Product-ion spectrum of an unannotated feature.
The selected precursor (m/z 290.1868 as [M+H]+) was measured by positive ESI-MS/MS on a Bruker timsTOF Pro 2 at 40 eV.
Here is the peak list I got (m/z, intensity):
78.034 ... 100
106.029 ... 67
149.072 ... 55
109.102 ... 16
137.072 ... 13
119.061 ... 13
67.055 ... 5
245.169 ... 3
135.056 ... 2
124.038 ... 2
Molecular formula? C16H23N3O2
Annotation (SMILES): NC(=O)CN(CCC1CCCCC1)C(=O)c1ccccn1
